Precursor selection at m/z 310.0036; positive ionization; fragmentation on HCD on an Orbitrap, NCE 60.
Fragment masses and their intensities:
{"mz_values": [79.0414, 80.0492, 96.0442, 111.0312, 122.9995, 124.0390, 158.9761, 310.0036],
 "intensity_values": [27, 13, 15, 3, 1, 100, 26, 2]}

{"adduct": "[M+H]+", "neutral_mass": "308.9959", "formula": "C14H9Cl2NO3", "rdbe": "10", "smiles": "c1(C(=O)OCC(=O)c2ccc(Cl)c(Cl)c2)ccncc1"}
